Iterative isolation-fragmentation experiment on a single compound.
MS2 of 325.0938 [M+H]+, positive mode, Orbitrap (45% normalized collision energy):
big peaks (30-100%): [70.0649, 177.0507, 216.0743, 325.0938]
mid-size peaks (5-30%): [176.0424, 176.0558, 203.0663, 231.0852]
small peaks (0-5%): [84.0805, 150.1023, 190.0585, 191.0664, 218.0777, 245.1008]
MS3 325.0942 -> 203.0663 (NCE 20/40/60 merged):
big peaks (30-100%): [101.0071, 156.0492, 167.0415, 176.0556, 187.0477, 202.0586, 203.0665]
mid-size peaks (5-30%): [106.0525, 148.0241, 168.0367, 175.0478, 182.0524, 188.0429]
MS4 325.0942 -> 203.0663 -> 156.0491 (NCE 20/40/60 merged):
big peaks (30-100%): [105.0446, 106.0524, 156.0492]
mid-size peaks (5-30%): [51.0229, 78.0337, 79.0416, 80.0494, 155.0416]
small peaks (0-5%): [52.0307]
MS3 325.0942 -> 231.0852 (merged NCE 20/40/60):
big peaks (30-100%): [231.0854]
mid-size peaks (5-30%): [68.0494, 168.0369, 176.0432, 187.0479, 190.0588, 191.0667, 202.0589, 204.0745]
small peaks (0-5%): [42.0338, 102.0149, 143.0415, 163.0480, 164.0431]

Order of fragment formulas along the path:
C11H16F3N4O2S+ -(C2H6O2S)-> C9H10F3N4+
Chemical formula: C11H15F3N4O2S
Assigned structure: CN(C1CCN(c2cc(C(F)(F)F)ncn2)C1)S(C)(=O)=O
